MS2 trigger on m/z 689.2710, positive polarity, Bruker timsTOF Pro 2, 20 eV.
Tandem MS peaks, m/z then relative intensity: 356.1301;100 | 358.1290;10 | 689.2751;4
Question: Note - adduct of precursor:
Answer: [2M+Na]+
Question: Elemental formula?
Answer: C18H23NO3S
